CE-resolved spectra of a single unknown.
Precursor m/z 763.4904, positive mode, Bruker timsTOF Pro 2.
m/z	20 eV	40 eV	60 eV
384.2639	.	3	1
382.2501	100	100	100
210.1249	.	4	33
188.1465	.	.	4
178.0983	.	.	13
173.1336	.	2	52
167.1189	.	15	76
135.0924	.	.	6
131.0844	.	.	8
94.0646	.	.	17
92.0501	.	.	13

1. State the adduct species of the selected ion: [2M+H]+
2. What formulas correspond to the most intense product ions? 382.2501 C23H32N3O2+; 210.1249 C10H16N3O2+; 178.0983 C9H12N3O+; 173.1336 C13H17+; 167.1189 C9H15N2O+; 94.0646 C6H8N+; 92.0501 C6H6N+
3. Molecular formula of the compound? C23H31N3O2
4. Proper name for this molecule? 3-(2-methoxyethyl)-1-[(1R)-7-(propan-2-yl)-1,2,3,4-tetrahydronaphthalen-1-yl]-3-[(pyridin-3-yl)methyl]urea
5. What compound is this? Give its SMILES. c12ccc(C(C)C)cc1C(NC(=O)N(CCOC)Cc1cccnc1)CCC2
